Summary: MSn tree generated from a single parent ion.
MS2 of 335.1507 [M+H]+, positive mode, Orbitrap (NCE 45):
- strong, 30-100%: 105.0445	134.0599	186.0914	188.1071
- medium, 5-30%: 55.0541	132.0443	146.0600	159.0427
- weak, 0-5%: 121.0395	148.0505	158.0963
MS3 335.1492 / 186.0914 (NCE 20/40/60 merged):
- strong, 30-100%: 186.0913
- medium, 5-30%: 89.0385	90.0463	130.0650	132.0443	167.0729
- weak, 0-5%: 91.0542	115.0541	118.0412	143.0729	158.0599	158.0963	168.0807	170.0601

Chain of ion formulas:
C19H19N4O2+, minus C7H7N3O gives C12H12NO+
FORMULA: C19H18N4O2
SMILES: CC(C)C(c1nc(-c2cccnc2)no1)N1Cc2ccccc2C1=O
